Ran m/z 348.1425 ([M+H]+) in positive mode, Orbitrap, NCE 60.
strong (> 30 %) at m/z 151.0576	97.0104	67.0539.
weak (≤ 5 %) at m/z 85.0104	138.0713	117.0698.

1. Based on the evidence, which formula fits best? C19H22FNO2S
2. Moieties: amide; methoxy; benzene ring; thiophene; aryl fluoride
3. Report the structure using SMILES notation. COC(CNC(=O)C1(c2cccs2)CCCC1)c1cccc(F)c1
